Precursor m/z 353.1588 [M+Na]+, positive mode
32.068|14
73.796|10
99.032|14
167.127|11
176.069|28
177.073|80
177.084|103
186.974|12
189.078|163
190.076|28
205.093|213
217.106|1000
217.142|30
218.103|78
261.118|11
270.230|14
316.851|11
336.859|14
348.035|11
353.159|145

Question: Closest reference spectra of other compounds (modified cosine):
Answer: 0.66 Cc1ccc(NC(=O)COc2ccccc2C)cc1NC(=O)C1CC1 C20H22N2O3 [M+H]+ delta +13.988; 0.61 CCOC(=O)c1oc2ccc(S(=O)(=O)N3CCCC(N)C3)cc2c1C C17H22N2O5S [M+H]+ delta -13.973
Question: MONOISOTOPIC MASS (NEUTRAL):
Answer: 330.1692
Question: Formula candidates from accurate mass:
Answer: C17H22N4O3 (+1.2 ppm), C17H30O2S2 (+2.6 ppm), C11H24F2N4O5 (-5.7 ppm), C15H21F3N4O (+8.6 ppm); 40 CHNOPSFCl formulas within 10 ppm
Question: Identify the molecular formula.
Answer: C17H22N4O3
Question: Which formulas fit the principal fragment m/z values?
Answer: 217.142 C10H18N4Na+; 217.106 C9H14N4NaO+; 189.078 C9H9N4O+; 177.073 C6H10N4NaO+
Question: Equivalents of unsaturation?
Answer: 9
Question: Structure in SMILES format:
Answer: O=C(CCC1CCCO1)NCc1nc(COc2ccccc2)n[nH]1
Question: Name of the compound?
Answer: 3-(oxolan-2-yl)-N-{[3-(phenoxymethyl)-1H-1,2,4-triazol-5-yl]methyl}propanamide
Question: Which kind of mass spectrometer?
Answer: Bruker timsTOF Pro 2
Question: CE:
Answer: 40 eV
Question: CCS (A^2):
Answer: 254.5
